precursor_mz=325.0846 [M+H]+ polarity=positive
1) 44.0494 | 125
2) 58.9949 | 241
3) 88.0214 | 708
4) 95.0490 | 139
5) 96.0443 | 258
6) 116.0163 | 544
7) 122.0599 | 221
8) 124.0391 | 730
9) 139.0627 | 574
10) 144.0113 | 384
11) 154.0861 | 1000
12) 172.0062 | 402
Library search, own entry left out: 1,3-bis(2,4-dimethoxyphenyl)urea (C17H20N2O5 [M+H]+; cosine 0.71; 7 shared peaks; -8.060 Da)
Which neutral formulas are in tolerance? C9H17ClN6O3S (+0.6 ppm), C14H16N2O5S (-2.1 ppm), C8H15F3N2O8 (-2.2 ppm), C10H10ClFN10 (+3.3 ppm), C9H19F2O8P (-3.8 ppm); 45 CHNOPSFCl formulas within 5 ppm
Formula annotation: C14H16N2O5S
Can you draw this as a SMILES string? COc1ccc(NC(=O)CN2C(=O)CSCC2=O)c(OC)c1
Instrument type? Orbitrap ID-X, MSn scans merged into one pseudo-MS2
Collision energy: stepped or merged NCE 15/20/40/60
